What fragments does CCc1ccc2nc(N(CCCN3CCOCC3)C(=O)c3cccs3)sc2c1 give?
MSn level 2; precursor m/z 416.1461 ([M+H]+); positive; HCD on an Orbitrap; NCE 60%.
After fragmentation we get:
#m/z,интенсивность,отнесение
128.107,10,C7H14NO+
110.989,100,C5H3OS+
100.075,10,C5H10NO+
